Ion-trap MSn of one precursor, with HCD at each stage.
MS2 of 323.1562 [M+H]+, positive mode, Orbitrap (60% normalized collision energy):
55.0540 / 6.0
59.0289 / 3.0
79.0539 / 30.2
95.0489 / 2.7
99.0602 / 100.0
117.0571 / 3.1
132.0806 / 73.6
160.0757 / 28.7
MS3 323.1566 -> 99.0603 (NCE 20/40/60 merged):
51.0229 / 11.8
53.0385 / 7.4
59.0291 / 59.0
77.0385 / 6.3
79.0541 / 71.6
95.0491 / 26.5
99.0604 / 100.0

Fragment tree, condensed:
C17H21F2N2O2+ -(C11H13FN2O2)-> C6H8F+
Formula: C17H20F2N2O2
Smiles: NC(=O)C1Cc2ccccc2N(C(=O)C2CCCC(F)(F)C2)C1
